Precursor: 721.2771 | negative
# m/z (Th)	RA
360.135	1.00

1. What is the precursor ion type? [2M-H]-
2. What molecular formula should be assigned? C21H19N3O3
3. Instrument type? Bruker timsTOF Pro 2
4. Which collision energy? 20 eV
5. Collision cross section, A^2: 270.6
